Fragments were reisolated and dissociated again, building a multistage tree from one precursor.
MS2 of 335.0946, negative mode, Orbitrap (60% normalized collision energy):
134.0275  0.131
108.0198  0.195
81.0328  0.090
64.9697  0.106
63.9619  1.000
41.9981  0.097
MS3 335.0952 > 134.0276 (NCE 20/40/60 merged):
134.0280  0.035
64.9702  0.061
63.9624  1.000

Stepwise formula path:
C12H20ClN4O3S- -(C8H12ClN3O)-> C4H8NO2S-
{"adduct": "[M+Cl]-", "formula": "C12H20N4O3S", "smiles": "CC(C)(C)n1cc(NC(=O)N2CCS(=O)(=O)CC2)cn1"}
